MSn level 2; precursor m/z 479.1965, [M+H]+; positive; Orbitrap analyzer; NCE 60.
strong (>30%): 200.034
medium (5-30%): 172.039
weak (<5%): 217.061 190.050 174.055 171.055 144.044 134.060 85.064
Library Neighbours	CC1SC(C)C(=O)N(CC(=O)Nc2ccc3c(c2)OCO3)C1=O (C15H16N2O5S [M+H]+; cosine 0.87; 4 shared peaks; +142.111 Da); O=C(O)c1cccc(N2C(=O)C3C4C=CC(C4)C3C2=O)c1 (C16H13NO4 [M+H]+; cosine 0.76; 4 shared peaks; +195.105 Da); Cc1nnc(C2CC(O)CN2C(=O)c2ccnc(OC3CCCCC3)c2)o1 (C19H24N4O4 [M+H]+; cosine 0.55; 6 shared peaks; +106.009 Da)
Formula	C30H26N2O4
Fragments	200.034 C11H6NO3+; 190.050 C10H8NO3+; 172.039 C10H6NO2+
Groups	amide; imide; benzene ring
Smiles	O=C(NCC1CCCO1)c1cccc(N2C(=O)C3C4c5ccccc5C(c5ccccc54)C3C2=O)c1
